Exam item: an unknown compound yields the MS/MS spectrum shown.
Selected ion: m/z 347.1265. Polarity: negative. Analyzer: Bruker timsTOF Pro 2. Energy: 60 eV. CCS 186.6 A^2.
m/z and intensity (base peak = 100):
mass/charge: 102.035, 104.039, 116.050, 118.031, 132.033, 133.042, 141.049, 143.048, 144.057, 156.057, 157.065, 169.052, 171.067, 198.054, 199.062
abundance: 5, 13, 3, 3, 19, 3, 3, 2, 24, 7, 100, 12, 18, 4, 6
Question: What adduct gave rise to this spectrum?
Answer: [M-H]-
Question: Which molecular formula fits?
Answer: C18H16N6O2
Question: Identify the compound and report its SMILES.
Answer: COc1cccc(-c2noc(NCc3cccc(-c4nnc[nH]4)c3)n2)c1
